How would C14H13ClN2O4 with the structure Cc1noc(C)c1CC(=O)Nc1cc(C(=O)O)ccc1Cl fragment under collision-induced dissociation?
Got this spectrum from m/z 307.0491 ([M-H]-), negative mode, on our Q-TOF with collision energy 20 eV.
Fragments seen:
{Peak: 69.036, Intensity: 4; Peak: 92.052, Intensity: 5 <C6H6N->; Peak: 110.062, Intensity: 56 <C6H8NO->; Peak: 126.011, Intensity: 10 <C6H5ClN->; Peak: 136.039, Intensity: 4 <C7H6NO2->; Peak: 170.000, Intensity: 3 <C7H5ClNO2->; Peak: 263.060, Intensity: 100 <C13H12ClN2O2->; Peak: 307.050, Intensity: 33 <C14H12ClN2O4->}
Collision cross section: 168.2
